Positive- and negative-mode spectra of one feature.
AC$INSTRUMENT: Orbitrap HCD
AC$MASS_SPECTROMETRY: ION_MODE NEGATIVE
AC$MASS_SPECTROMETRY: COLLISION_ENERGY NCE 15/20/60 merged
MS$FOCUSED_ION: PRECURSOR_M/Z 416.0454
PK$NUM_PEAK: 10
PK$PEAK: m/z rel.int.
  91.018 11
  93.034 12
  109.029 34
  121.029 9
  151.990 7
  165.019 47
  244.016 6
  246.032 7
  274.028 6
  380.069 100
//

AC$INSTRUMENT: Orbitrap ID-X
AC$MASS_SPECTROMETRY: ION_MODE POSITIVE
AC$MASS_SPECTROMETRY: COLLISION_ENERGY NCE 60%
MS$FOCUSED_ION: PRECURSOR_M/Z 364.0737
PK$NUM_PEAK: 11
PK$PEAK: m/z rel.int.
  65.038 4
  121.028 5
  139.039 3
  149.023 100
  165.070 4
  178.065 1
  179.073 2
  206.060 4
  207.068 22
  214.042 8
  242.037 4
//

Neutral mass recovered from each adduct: 381.0760 from 416.0454 as [M+Cl]-; 381.0770 from 364.0737 as [M+H-H2O]+.
Elemental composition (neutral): C21H16ClNO4
Product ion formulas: from the [M+Cl]- precursor, 380.069 C21H15ClNO4-, 121.029 C7H5O2-, 109.029 C6H5O2-, 93.034 C6H5O-, 91.018 C6H3O-
Molecular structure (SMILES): O1COc2ccc(C(=O)Nc3ccc(Cl)cc3C(O)c3ccccc3)cc21
Identity: N-{4-chloro-2-[hydroxy(phenyl)methyl]phenyl}-1,3-benzodioxole-5-carboxamide
